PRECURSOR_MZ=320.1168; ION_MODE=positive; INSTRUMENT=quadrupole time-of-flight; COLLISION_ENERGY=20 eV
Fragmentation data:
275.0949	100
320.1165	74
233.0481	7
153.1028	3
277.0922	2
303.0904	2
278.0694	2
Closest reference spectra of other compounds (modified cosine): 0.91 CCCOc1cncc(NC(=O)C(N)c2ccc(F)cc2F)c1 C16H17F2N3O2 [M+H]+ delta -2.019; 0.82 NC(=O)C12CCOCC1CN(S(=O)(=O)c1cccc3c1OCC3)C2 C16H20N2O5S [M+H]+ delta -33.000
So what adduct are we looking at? [M+H]+
Formulas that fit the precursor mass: C12H19FN3O4P (-0.6 ppm), C9H17F4N5OS (+1.7 ppm), C16H18ClN3O2 (+2.4 ppm), C10H23Cl2N3O4 (+9.3 ppm); 54 CHNOPSFCl formulas within 10 ppm
MolecularFormula: C16H18ClN3O2
For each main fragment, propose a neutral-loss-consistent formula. 275.0949 C15H16ClN2O+, 233.0481 C12H10ClN2O+
Identify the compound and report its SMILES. CCCOc1cncc(NC(=O)C(N)c2cccc(Cl)c2)c1
